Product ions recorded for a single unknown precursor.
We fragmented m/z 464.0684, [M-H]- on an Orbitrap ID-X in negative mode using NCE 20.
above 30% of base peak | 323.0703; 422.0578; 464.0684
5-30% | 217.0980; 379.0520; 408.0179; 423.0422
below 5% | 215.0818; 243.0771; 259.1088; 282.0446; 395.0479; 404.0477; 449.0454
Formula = C20H20ClN3O6S
Smiles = COc1ccc(Cl)cc1NS(=O)(=O)c1cc(-c2c(C)noc2NC(C)=O)ccc1OC
Name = N-(4-{3-[(5-CHLORO-2-METHOXYPHENYL)SULFAMOYL]-4-METHOXYPHENYL}-3-METHYL-1,2-OXAZOL-5-YL)ACETAMIDE
